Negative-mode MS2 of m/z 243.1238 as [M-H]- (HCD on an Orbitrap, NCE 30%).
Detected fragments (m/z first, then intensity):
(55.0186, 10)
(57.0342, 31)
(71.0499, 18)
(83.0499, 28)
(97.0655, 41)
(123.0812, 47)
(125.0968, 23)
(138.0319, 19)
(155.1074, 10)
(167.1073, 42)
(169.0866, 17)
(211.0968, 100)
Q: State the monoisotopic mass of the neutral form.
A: 244.1311
Q: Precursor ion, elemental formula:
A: C12H19O5-
Q: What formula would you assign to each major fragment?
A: 211.0968 C11H15O4-; 167.1073 C10H15O2-; 138.0319 C7H6O3-; 125.0968 C8H13O-; 123.0812 C8H11O-; 97.0655 C6H9O-; 83.0499 C5H7O-; 57.0342 C3H5O-
Q: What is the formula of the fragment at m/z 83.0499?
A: C5H7O-
Q: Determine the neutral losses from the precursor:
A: CH4O (methanol) to 211.0968
Q: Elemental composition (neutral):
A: C12H20O5
Q: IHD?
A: 3
Q: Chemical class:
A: Medium-chain hydroxy acids and derivatives
Q: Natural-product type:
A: Fatty acids > Fatty Acids and Conjugates
Q: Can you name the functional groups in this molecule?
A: carboxylic acid, ester, alcohol, methoxy
Q: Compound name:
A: 8-hydroxy-3-methoxycarbonyl-2-methylidenenonanoic acid
Q: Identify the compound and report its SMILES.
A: CC(O)CCCCC(C(=C)C(=O)O)C(=O)OC
